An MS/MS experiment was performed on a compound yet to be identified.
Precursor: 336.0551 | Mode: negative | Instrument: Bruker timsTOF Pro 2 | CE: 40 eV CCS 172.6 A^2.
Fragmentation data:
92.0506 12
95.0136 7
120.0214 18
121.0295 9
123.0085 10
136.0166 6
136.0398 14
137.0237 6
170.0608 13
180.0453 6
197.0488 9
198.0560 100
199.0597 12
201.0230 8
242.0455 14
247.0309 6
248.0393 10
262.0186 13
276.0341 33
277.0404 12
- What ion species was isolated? [M-H]-
- Which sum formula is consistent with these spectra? C15H15NO6S
- What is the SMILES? COc1ccc(OC)c(S(=O)(=O)Nc2cccc(C(=O)O)c2)c1
- Best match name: 3-(2,5-dimethoxybenzenesulfonamido)benzoic acid
